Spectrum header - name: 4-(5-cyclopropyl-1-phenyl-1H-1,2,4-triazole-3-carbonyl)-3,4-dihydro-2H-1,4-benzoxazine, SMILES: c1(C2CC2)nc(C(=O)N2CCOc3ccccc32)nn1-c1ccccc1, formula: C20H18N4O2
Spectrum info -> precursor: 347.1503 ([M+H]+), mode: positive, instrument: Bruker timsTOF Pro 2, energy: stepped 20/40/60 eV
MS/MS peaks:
**w, up to 5%** 65.0387 [C5H5+] 145.0402
**m, 5 to 30%** 77.0386 [C6H5+] 89.0387 [C7H5+] 90.0343 [C6H4N+]
**s, over 30%** 117.0451 212.0825 [C12H10N3O+] 347.1504 [C20H19N4O2+]
CCS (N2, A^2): 185.6
